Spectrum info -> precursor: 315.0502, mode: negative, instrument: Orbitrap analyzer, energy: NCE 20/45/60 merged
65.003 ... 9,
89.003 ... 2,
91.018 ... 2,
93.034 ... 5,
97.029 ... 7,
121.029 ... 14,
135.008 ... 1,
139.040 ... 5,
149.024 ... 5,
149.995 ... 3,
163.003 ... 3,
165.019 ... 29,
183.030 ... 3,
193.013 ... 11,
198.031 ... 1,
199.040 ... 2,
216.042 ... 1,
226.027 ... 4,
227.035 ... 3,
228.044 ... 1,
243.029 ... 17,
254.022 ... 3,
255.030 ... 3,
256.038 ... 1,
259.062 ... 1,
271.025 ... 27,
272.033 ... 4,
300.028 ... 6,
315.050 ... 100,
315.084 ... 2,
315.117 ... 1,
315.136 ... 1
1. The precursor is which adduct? [M-H]-
2. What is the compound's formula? C16H12O7
3. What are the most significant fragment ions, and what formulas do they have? 271.025 C14H7O6-, 193.013 C9H5O5-, 165.019 C8H5O4-
4. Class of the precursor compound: Phenylpropanoids and polyketides > Flavonoids
5. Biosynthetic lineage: Shikimates and Phenylpropanoids; Flavonoids
6. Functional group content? phenol, methoxy, benzene ring
7. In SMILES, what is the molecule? COc1cc(O)cc2oc(-c3ccc(O)c(O)c3)c(O)c(=O)c12
8. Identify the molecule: Azaleatin
9. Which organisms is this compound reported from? Rhododendron luteum, Rhododendron dauricum, among others
